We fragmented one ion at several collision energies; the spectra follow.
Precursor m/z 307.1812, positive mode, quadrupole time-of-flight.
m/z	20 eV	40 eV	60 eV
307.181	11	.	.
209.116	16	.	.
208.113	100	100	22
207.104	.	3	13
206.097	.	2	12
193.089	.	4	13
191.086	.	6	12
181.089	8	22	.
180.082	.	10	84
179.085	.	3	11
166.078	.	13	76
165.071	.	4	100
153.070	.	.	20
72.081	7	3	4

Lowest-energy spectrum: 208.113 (C15H14N+) on top. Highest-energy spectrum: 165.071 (C13H9+) on top.
Adduct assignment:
[M+H]+
Best-fit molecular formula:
C20H22N2O
In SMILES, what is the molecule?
CC(Nc1ccc2c(c1)Cc1ccccc1-2)C(=O)N1CCCC1
Which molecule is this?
2-[(9H-fluoren-2-yl)amino]-1-(pyrrolidin-1-yl)propan-1-one
